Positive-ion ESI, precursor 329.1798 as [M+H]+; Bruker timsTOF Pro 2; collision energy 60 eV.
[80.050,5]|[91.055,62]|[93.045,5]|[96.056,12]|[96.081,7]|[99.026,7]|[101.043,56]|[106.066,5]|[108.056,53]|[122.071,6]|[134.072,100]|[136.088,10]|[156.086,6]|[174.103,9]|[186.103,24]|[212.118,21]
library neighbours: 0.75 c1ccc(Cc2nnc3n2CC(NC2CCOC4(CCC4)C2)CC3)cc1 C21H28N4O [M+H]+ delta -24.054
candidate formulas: C18H24N4S (+1.1 ppm), C17H28O4S (+5.2 ppm), C20H22F2N2 (-7.9 ppm), C14H30ClFN2OS (-8.0 ppm); 36 CHNOPSFCl formulas within 10 ppm
formula: C18H24N4S
groups: secondary amine, thioether, benzene ring
smiles: c1ccc(Cc2nnc3n2CC(NC2CCSCC2)CC3)cc1
name: 3-benzyl-N-(thian-4-yl)-5H,6H,7H,8H-[1,2,4]triazolo[4,3-a]pyridin-6-amine
